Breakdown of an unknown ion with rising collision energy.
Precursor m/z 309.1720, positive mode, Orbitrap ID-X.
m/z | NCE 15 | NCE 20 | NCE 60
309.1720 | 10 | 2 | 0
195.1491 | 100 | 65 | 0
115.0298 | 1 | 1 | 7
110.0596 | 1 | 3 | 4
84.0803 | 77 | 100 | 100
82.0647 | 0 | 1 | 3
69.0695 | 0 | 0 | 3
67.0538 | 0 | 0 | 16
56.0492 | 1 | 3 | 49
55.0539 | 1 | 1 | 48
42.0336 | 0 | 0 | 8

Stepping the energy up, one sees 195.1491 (C11H19N2O+) lose its lead to 84.0803 (C5H10N+).
How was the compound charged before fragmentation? [M+H]+. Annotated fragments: 195.1491 C11H19N2O+; 84.0803 C5H10N+; 67.0538 C5H7+; 56.0492 C3H6N+; 55.0539 C4H7+. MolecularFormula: C15H21FN4O2. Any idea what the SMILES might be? O=C(NC1CCCC1)N1CCC(Oc2ncc(F)cn2)CC1.
